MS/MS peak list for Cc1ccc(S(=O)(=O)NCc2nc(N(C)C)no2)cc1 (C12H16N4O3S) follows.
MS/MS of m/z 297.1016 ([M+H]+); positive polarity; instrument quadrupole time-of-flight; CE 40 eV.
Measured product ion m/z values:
# tall (over 30%)
91.0553
# medium (5 to 30%)
155.0173	142.0856	141.0781
# short (up to 5%)
127.0630	85.0409
